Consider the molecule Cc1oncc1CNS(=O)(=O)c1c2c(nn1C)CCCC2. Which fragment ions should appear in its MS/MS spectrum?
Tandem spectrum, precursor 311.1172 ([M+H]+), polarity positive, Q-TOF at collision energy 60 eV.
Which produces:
[80.050,9] "C5H6N+"; [81.058,6]; [93.045,8] "C5H5N2+"; [94.066,10]; [95.062,38]; [107.061,16] "C6H7N2+"; [108.069,100] "C6H8N2+"; [121.077,96] "C7H9N2+"; [135.092,28] "C8H11N2+"; [137.108,24] "C8H13N2+"; [174.034,19]; [216.081,4] "C8H14N3O2S+"
CCS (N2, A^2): 162.4
